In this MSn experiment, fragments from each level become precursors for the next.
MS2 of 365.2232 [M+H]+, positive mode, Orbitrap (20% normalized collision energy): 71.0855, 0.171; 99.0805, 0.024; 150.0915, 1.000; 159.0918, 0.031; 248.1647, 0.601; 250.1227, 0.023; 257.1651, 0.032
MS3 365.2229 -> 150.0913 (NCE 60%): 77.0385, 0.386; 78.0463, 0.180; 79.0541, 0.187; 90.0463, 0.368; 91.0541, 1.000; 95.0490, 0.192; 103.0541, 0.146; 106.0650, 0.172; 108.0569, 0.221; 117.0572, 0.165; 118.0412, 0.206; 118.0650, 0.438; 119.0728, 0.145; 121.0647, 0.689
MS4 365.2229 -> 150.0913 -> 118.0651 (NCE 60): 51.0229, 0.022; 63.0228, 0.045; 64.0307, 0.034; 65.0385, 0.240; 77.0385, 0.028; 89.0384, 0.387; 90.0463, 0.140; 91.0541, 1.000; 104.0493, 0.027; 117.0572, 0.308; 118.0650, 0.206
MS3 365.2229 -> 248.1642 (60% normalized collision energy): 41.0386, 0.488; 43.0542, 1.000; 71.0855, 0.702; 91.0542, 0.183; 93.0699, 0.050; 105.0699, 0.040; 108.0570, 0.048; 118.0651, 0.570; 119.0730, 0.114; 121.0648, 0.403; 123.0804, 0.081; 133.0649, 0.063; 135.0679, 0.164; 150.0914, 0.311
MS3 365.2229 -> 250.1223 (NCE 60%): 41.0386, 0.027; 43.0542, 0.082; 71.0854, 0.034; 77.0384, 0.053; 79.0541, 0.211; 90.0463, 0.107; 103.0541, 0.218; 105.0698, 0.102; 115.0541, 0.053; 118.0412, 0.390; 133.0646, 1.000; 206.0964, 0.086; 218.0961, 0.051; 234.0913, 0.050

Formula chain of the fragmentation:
C23H29N2O2+ -(C14H17NO)-> C9H12NO+ -(CH4O)-> C8H8N+
C23H29N2O2+ -(C8H7N)-> C15H22NO2+
C23H29N2O2+ -(C6H13NO)-> C17H16NO+
Composition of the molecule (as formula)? C23H28N2O2. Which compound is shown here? 2-ethyl-N-[2-(1H-indol-3-yl)-2-(4-methoxyphenyl)ethyl]butanamide. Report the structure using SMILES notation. CCC(CC)C(=O)NCC(c1ccc(OC)cc1)c1c[nH]c2ccccc12.
